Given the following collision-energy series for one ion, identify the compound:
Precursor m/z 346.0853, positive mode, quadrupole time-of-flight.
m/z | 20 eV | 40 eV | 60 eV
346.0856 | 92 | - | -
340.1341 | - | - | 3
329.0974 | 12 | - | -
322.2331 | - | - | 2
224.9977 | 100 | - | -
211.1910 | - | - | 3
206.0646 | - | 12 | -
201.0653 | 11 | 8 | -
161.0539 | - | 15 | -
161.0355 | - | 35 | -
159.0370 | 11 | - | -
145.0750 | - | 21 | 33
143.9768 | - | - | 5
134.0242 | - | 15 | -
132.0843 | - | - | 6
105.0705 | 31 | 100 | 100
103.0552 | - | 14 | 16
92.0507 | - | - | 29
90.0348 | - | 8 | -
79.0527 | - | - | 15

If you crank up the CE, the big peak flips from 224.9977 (C8H5N2O4S+) to 105.0705 (C8H9+).
adduct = [M+H]+
formula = C16H15N3O4S
smiles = [nH]1c(=O)[nH]c2ccc(S(=O)(=O)NCc3cccc(C)c3)cc2c1=O
